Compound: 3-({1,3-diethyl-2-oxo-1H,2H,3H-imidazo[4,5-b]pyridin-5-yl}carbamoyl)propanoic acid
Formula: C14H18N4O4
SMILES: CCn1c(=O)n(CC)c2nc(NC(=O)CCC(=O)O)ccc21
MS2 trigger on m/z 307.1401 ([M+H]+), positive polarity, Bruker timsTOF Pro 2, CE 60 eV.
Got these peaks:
m/z (Th), rel. int., Annotation
79.030, 0.757, 
92.050, 0.147, 
106.041, 0.196, 
107.025, 0.103, 
107.061, 0.251, 
119.062, 0.219, 
120.057, 0.154, 
123.067, 0.425, 
134.036, 0.283, 
134.072, 0.452, C7H8N3+
135.057, 0.210, 
150.055, 0.293, 
151.062, 0.455, 
162.067, 1.000, C8H8N3O+
162.104, 0.106, C9H12N3+
163.064, 0.280, 
178.086, 0.122, 
179.093, 0.362, C8H11N4O+
190.098, 0.319, C10H12N3O+
191.097, 0.173, 
